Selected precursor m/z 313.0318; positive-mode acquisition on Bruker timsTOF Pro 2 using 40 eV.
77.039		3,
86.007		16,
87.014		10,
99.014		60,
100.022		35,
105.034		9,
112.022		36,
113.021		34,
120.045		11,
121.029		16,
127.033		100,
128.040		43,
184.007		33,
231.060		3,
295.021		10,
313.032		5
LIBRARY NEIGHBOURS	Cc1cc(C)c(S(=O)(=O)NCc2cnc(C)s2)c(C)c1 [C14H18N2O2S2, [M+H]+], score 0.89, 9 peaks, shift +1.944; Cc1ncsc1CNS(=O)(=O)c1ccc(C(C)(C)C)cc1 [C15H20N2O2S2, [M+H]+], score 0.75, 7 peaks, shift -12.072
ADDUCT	[M+H]+
NEUTRAL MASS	312.0238
FORMULA	C12H12N2O4S2
RDBE	8
GROUPS	carboxylic acid; sulfonamide; benzene ring; thiazole
SMILES	Cc1ncc(CNS(=O)(=O)c2ccc(C(=O)O)cc2)s1
